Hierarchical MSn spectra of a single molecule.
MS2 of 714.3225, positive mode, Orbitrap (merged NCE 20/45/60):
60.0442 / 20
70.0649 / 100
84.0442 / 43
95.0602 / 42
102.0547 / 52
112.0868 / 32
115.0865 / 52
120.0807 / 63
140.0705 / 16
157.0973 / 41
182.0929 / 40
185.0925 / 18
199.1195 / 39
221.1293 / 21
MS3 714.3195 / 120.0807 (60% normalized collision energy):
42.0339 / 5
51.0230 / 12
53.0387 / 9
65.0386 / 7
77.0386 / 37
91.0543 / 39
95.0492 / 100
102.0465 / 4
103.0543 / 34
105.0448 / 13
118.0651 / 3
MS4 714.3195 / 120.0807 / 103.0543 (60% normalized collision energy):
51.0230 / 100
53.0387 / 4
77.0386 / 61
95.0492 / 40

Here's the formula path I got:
C32H44N9O10+, minus C24H34N8O10 gives C8H10N+, minus H3N gives C8H7+
ADDUCT: [M+H]+
FORMULA: C32H43N9O10
NAME: RETF
SMILES: CC(=O)NC(CCCN=C(N)N)C(=O)NC(CCC(=O)O)C(=O)NC(C(=O)NC(Cc1ccccc1)C(=O)Nc1ccc([N+](=O)[O-])cc1)C(C)O
